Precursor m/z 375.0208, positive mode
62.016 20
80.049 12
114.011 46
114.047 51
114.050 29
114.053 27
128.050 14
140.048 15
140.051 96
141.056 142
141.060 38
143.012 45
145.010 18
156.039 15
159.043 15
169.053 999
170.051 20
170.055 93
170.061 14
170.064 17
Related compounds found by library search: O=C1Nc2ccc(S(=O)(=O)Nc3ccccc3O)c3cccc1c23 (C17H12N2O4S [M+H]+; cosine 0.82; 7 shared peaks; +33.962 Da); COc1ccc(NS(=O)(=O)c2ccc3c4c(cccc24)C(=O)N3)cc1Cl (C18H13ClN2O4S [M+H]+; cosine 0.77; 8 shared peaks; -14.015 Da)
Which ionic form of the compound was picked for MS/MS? [M+H]+
exact_mass_neutral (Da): 374.0128
Formula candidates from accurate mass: C13H14Cl2F2O6 (-0.1 ppm), C10H10F4N4O3S2 (+1.3 ppm), C17H11ClN2O4S (+1.9 ppm), C13H7ClN8O2S (+9.1 ppm), C12H16Cl2O9 (-9.7 ppm); 198 CHNOPSFCl formulas within 10 ppm
Chemical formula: C17H11ClN2O4S
Fragment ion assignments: 140.051 C10H6N+; 114.011 C5H5ClN+
Structure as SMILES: O=C1Nc2ccc(S(=O)(=O)Nc3cc(Cl)ccc3O)c3cccc1c23
Instrument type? Bruker timsTOF Pro 2
CE: 60 eV
Collision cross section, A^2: 180.4
